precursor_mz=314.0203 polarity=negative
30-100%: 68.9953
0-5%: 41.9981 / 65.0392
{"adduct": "[M-H]-", "formula": "C14H9ClF3NO2", "precursor_ion": "C14H8ClF3NO2-", "fragments": "68.9953 CF3-", "diagnostic_ions": "41.9981 = cyanate", "class": "Organoheterocyclic compounds > Benzoxazines", "np_class": "Alkaloids; Tryptophan alkaloids", "smiles": "O=C1Nc2ccc(Cl)cc2C(C#CC2CC2)(C(F)(F)F)O1", "name": "efavirenz", "instrument": "Orbitrap ID-X", "collision_energy": "NCE 60%"}
